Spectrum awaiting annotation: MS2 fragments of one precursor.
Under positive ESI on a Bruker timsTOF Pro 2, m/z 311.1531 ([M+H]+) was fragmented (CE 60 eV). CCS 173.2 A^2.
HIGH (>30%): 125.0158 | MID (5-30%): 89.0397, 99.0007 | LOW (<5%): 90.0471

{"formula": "C16H23ClN2O2", "groups": "amide; alcohol; tertiary amine; benzene ring; piperidine; aryl chloride", "name": "2-{1-[(3-chlorophenyl)methyl]-3-hydroxypiperidin-3-yl}-N,N-dimethylacetamide", "smiles": "CN(C)C(=O)CC1(O)CCCN(Cc2cccc(Cl)c2)C1"}
